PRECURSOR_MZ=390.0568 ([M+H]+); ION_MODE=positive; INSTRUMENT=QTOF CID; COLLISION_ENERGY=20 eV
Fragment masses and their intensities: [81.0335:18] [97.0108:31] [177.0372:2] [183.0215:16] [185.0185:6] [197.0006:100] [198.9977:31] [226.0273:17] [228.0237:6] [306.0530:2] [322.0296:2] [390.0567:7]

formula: C19H16ClNO4S
name: 8-chloro-N-[(furan-2-yl)methyl]-N-[(thiophen-2-yl)methyl]-2,3-dihydro-1,4-benzodioxine-6-carboxamide
smiles: O=C(c1cc(Cl)c2c(c1)OCCO2)N(Cc1ccco1)Cc1cccs1
